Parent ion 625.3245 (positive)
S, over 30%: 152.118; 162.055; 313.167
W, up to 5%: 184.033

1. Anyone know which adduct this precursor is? [2M+H]+
2. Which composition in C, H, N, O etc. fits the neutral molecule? C17H20N4O2
3. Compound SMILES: O=C(c1ccc(C2CC2)nc1O)N1CCCC(c2ccn[nH]2)C1
4. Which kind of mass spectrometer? Bruker timsTOF Pro 2
5. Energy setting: stepped 20/40/60 eV
6. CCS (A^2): 240.0
